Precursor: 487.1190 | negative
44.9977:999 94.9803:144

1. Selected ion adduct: [M+HCOO]-
2. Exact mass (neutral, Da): 442.1208
3. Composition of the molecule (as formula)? C22H20ClFN4O3
4. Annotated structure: COc1cc(=O)n(-c2ccc(F)cc2)nc1C(=O)N1CCN(c2cccc(Cl)c2)CC1
5. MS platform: Orbitrap ID-X
6. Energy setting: 60% (normalized)
